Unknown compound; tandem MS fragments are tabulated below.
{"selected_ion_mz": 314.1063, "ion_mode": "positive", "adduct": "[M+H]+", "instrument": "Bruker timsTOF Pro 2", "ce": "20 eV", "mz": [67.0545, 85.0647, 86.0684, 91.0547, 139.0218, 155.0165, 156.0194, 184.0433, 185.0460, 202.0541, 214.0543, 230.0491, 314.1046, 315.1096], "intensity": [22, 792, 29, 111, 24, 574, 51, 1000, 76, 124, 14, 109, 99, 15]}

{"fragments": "230.0491 C9H12NO4S+; 202.0541 C8H12NO3S+; 184.0433 C8H10NO2S+; 155.0165 C7H7O2S+; 91.0547 C7H7+; 85.0647 C5H9O+", "formula": "C14H19NO5S", "rdbe": "6", "groups": "ester, sulfonamide, benzene ring", "smiles": "Cc1ccc(S(=O)(=O)NCC(=O)OCC2CCOC2)cc1"}
